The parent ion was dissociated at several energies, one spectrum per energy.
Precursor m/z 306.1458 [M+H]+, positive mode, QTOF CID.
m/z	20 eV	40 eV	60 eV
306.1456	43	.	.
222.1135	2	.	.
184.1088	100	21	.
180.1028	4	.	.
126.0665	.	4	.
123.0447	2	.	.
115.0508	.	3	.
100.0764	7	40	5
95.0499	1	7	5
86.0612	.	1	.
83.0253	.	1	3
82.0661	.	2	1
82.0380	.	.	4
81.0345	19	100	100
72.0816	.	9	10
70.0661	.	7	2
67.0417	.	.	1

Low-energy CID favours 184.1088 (C8H14N3O2+), whereas high-energy CID favours 81.0345 (C5H5O+).
Exercise: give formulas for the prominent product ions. 184.1088 C8H14N3O2+, 100.0764 C5H10NO+, 81.0345 C5H5O+
Which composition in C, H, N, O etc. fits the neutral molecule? C15H19N3O4
Resolved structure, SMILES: C(CC(=O)N1CC(C)OC(c2nc(C)no2)C1)c1ccco1
